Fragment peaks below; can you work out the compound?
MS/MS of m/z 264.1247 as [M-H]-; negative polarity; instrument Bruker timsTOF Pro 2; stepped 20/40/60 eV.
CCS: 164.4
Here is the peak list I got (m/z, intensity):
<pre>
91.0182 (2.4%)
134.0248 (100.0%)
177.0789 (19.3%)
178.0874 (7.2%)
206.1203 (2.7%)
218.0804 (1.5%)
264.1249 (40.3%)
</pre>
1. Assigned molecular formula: C14H19NO4
2. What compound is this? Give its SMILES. CC(C)C(=O)Nc1cccc(OCC(=O)OCC)c1
